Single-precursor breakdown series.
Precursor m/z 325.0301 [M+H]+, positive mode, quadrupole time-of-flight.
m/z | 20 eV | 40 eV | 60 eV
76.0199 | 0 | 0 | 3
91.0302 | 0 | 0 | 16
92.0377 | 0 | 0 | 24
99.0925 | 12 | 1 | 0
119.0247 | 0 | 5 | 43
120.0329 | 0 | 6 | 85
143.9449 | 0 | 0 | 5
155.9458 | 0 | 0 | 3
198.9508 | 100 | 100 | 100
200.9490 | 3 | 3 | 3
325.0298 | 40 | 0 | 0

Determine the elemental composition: C12H13BrN4O2
Structure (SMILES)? CC(CC#N)N(C)C(=O)C(=O)Nc1cncc(Br)c1
